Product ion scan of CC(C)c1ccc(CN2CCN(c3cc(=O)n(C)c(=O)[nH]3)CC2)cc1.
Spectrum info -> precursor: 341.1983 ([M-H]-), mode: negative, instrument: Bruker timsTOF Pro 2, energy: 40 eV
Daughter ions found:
over 30%: m/z 341.198 [C19H25N4O2-],166.062 [C7H8N3O2-]
5 to 30%: m/z 152.047 [C6H6N3O2-],207.089 [C9H11N4O2-],272.141,180.078 [C8H10N3O2-],164.046 [C7H6N3O2-],125.035 [C5H5N2O2-]
up to 5%: m/z 192.078 [C9H10N3O2-],315.184 [C17H23N4O2-],140.047 [C5H6N3O2-]
CCS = 201.7
